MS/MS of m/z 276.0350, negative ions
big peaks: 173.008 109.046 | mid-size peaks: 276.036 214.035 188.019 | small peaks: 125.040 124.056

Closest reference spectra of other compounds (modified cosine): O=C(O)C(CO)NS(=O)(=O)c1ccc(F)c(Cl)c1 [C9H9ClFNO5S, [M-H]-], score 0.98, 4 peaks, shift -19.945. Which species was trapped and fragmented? [M-H]-. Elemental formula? C10H12FNO5S. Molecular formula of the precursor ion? C10H11FNO5S-. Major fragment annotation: 214.035 C9H9FNO2S-; 173.008 C7H6FO2S-; 109.046 C7H6F-. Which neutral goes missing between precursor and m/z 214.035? CH2O3. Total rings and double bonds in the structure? 5. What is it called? (2R)-2-(4-fluoro-3-methylbenzenesulfonamido)-3-hydroxypropanoic acid. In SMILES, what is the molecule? Cc1cc(S(=O)(=O)NC(CO)C(=O)O)ccc1F. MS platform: Bruker timsTOF Pro 2. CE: stepped 20/40/60 eV. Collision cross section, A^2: 156.1.
